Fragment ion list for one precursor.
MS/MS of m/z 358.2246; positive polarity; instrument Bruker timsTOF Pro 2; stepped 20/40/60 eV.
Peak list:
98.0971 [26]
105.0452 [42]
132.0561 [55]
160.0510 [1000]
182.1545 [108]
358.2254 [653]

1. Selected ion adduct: [M+H]+
2. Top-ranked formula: C19H27N5O2
3. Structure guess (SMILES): Cc1ccn2ncc(C(=O)NCC3CCN(C4CCOCC4)CC3)c2n1
